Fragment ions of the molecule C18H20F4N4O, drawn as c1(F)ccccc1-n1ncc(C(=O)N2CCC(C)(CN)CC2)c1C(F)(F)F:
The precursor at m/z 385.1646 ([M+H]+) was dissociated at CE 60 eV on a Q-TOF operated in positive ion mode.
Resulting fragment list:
Less abundant [5-30%]: 187.0310 160.0437 190.0285 182.0220 189.0261
Abundant [above 30% of base peak]: 257.0340 202.0282 148.0208 237.0276 209.0327 134.0406 229.0389
CCS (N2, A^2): 183.7
